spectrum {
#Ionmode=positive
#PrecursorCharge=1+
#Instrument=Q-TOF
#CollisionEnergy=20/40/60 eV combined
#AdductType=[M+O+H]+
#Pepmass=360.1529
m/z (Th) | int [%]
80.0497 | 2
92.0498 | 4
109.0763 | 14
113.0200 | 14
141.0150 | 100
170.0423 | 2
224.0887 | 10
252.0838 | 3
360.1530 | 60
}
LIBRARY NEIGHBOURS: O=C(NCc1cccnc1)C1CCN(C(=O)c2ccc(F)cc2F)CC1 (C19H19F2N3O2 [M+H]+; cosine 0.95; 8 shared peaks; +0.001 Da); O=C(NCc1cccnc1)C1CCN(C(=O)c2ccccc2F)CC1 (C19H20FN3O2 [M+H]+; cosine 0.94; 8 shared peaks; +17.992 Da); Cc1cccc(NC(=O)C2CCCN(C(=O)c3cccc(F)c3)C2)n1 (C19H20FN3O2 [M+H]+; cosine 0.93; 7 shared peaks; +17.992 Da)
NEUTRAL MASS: 343.1496
CANDIDATE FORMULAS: C19H19F2N3O (+3.2 ppm), C9H23FN7O4P (-7.6 ppm), C18H27ClFNS (-8.6 ppm); 49 CHNOPSFCl formulas within 10 ppm
FORMULA: C19H19F2N3O
GROUPS: secondary amine, benzene ring, imidazole
SMILES: C(C)(NCc1cccc(OC(F)F)c1)c1ccc(-n2ccnc2)cc1
